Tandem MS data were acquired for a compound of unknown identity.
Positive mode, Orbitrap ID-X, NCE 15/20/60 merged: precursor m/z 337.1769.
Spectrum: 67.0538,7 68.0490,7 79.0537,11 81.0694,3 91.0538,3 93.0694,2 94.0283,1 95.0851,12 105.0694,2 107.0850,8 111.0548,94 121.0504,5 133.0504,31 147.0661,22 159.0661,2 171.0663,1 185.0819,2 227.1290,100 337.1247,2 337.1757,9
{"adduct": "[M+H]+", "formula": "C18H20N6O", "smiles": "Cc1ccnc(OCC23CCCC2CN(c2nccc(C#N)n2)C3)n1"}
